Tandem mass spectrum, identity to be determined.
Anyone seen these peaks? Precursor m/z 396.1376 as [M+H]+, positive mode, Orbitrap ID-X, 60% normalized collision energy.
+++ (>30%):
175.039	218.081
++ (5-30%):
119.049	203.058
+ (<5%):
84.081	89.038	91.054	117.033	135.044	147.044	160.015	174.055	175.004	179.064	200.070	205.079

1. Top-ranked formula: C21H21N3O3S
2. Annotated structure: COc1cccc2cc(C(=O)NCCn3nc(C)c(-c4ccsc4)c3C)oc12
